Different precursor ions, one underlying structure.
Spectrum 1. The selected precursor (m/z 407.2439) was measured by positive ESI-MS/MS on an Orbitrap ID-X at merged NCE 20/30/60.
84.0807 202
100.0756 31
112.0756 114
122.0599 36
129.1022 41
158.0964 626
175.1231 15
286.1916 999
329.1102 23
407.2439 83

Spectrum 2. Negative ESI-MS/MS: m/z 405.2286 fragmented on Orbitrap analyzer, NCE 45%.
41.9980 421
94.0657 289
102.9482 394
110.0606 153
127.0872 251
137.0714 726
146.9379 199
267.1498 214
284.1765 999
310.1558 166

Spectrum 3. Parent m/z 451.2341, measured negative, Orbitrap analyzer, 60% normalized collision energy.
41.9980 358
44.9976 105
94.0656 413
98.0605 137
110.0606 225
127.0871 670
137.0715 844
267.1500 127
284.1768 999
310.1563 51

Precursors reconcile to 406.2366 from 407.2439 as [M+H]+; 406.2359 from 405.2286 as [M-H]-; 406.2359 from 451.2341 as [M+HCOO]-.
Molecular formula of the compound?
C24H30N4O2
MS2 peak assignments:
from the [M+HCOO]- precursor, 284.1768 C17H22N3O-, 137.0715 C7H9N2O-, 127.0871 C6H11N2O-, 94.0656 C6H8N-, 41.9980 CNO-
Translate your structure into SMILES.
Cc1ccc2[nH]cc(CCNC(=O)C3CCCN(C(=O)c4[nH]c(C)cc4C)C3)c2c1
What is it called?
1-(3,5-DIMETHYL-1H-PYRROLE-2-CARBONYL)-N-[2-(5-METHYL-1H-INDOL-3-YL)ETHYL]PIPERIDINE-3-CARBOXAMIDE
